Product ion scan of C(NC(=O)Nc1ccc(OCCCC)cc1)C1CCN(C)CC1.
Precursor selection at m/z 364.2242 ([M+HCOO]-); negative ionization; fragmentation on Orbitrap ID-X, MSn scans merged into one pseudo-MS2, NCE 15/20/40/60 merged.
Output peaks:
S > 30 %	44.998
M 5–30 %	107.038; 164.108
W ≤ 5 %	318.219
